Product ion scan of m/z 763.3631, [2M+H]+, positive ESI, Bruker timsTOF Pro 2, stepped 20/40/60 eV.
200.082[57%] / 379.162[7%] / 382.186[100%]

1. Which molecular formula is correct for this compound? C18H22F3N5O
